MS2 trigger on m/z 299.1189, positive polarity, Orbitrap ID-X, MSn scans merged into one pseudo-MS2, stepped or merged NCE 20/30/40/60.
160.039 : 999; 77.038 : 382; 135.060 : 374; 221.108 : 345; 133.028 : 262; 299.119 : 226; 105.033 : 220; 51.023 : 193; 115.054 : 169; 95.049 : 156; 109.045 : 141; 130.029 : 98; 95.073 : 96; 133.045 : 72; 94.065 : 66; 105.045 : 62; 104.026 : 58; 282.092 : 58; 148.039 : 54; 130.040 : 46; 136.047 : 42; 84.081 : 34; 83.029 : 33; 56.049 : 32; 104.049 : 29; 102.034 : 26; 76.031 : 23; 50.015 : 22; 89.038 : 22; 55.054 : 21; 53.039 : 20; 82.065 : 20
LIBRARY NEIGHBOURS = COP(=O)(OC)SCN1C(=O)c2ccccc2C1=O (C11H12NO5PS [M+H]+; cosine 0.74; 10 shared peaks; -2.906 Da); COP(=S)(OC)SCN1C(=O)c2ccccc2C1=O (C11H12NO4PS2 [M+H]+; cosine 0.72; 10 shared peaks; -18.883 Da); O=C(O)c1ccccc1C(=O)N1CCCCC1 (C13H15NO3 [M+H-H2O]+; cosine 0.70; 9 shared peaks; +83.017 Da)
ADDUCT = [M+H]+
NEUTRAL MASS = 298.1118
CANDIDATE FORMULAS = C17H15FN2O2 (-0.4 ppm), C8H17F2N6O2P (-0.8 ppm), C9H19FN4O4S (+1.7 ppm), C20H14N2O (+3.4 ppm), C11H21Cl2FN4 (-3.7 ppm); 20 CHNOPSFCl formulas within 5 ppm
FORMULA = C17H15FN2O2
PRECURSOR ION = C17H16FN2O2+
FRAGMENTS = 160.039 C9H6NO2+, 135.060 C9H8F+, 77.038 C6H5+
GROUPS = imide; primary amine; benzene ring; aryl fluoride
SMILES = c1(CC(N)CN2C(=O)c3ccccc3C2=O)cccc(F)c1
